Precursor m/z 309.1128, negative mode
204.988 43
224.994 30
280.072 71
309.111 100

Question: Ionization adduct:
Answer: [M-H]-
Question: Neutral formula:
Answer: C19H18O4
Question: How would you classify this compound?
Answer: Organoheterocyclic compounds > Cycloheptafurans
Question: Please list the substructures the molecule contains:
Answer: phenol, benzene ring, furan
Question: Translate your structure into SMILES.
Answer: CCOc1cc(-c2ccc(O)cc2)cc(=O)c2c(C)oc(C)c12
Question: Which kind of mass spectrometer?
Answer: Orbitrap ID-X
Question: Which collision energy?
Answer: NCE 20%
